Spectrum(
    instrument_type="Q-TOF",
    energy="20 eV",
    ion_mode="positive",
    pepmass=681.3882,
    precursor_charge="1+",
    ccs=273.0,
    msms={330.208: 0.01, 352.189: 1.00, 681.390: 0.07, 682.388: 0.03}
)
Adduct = [2M+Na]+
Formula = C20H27NO3
Fragments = 352.189 C20H27NNaO3+
